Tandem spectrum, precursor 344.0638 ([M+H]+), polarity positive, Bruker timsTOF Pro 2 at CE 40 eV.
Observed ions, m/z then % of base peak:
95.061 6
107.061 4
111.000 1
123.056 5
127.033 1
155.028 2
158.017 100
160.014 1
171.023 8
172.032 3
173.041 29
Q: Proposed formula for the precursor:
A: C14H16ClFN3O2S+
Q: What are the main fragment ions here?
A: 158.017 C7H6ClFN+
Q: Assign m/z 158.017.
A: C7H6ClFN+
Q: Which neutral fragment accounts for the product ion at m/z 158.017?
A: C7H10N2O2S
Q: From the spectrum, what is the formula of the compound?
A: C14H15ClFN3O2S
Q: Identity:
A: N-(4-chloro-2-fluorophenyl)-N-ethyl-5H,6H,7H-pyrrolo[1,2-a]imidazole-3-sulfonamide
Q: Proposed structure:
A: CCN(c1ccc(Cl)cc1F)S(=O)(=O)c1cnc2n1CCC2
